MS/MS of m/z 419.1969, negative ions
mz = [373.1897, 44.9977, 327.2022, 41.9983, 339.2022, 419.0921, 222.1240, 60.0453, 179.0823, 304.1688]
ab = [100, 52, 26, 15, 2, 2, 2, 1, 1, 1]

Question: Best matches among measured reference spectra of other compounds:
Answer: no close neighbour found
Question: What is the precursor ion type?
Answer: [M+HCOO]-
Question: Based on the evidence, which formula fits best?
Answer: C16H30N4O4S
Question: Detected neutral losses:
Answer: CH2O2 (formic acid from the adduct) to 373.1897
Question: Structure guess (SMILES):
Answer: NCCOCCOCCNC(=O)CCCCC1SCC2NC(=O)NC21
Question: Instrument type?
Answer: Orbitrap ID-X, MSn scans merged into one pseudo-MS2
Question: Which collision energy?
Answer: NCE 15/20/40/60 merged
